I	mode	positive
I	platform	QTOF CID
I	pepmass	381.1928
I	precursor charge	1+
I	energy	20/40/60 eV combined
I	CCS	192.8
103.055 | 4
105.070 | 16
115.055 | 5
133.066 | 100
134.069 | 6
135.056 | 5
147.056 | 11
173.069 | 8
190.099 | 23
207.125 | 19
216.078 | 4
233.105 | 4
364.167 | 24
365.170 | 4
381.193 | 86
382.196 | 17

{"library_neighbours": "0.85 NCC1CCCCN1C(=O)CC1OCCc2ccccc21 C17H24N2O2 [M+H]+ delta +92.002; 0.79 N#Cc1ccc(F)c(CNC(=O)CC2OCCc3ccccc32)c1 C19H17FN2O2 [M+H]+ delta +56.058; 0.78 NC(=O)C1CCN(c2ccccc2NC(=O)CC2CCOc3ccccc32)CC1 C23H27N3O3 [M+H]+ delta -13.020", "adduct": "[M+H]+", "neutral_mass": "380.1848", "candidate_formulas": "C21H24N4O3 (+1.8 ppm), C11H25FN10O2S (-3.0 ppm), C9H24F4N10S (+3.4 ppm), C21H27ClF2N2 (+6.4 ppm), C14H29FN6OS2 (+7.1 ppm); 68 CHNOPSFCl formulas within 10 ppm", "formula": "C21H24N4O3", "precursor_ion": "C21H25N4O3+", "fragments": "364.167 C21H22N3O3+; 207.125 C10H15N4O+; 190.099 C10H12N3O+; 133.066 C9H9O+; 105.070 C8H9+", "rdbe": "12", "groups": "amide, benzene ring, pyridine, piperazine", "smiles": "NC(=O)c1cccnc1N1CCN(C(=O)CC2OCCc3ccccc32)CC1"}
